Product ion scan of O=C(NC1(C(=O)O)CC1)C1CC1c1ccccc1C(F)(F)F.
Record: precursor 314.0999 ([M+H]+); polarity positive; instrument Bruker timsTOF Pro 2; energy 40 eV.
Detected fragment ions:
(193.0469,1.00)
(144.0578,0.45)
(195.0424,0.35)
(165.0523,0.34)
(173.0409,0.14)
(213.0530,0.14)
(145.0456,0.11)
(185.0583,0.10)
(223.0483,0.07)
(127.0549,0.06)
(164.0435,0.05)
(116.0623,0.04)
(115.0547,0.03)
(159.0417,0.02)
CCS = 162.0
